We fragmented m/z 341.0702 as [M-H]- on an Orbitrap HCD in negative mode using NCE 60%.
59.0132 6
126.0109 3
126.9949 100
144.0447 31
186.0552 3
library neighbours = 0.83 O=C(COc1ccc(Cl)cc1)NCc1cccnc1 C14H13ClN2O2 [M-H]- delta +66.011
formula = C18H15ClN2O3
fragments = 186.0552 C11H8NO2-, 59.0132 C2H3O2-
smiles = c1cc(Cl)ccc1OCC(=O)NCc1cncc(-c2ccco2)c1
